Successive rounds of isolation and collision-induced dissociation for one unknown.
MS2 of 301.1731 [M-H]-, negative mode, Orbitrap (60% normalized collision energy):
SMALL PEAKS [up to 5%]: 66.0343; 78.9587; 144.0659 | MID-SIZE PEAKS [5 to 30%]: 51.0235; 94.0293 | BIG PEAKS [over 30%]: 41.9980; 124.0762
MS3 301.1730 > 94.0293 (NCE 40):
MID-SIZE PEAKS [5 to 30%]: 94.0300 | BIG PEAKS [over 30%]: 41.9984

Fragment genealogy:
C15H23F2N2O2- -(C10H19F2NO)-> C5H4NO-
1. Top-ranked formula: C15H24F2N2O2
2. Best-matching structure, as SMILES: CC(C)NC(=O)C1CCCC(NC(=O)C2C(C)C2(F)F)C1
